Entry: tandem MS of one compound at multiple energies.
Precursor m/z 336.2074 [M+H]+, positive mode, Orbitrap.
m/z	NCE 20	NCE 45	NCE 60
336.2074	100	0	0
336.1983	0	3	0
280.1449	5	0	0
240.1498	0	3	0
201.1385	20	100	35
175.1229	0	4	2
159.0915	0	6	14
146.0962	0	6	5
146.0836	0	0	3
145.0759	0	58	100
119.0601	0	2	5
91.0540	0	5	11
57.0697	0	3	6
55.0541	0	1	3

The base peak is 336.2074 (C21H26N3O+) when the collision energy is low and 145.0759 (C9H9N2+) when it is high.
1. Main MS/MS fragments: 201.1385 C13H17N2+, 159.0915 C10H11N2+, 145.0759 C9H9N2+, 91.0540 C7H7+
2. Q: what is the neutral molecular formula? C21H25N3O
3. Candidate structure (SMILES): CC(C)Cn1c(C(C)NC(=O)Cc2ccccc2)nc2ccccc21
